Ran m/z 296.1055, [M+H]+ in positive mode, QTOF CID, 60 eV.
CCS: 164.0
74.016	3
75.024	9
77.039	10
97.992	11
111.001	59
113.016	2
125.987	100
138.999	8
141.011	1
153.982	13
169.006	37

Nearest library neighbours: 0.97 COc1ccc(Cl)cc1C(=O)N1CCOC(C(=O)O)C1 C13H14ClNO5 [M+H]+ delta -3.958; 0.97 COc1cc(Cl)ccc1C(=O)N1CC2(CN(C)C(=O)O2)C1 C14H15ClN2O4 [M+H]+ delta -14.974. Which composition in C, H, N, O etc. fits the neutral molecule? C15H18ClNO3. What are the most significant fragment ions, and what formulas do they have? 169.006 C8H6ClO2+, 153.982 C7H3ClO2+, 125.987 C6H3ClO+, 111.001 C6H4Cl+, 97.992 C5H3Cl+. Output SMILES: COc1cc(Cl)ccc1C(=O)N1CCC12CCCOC2.
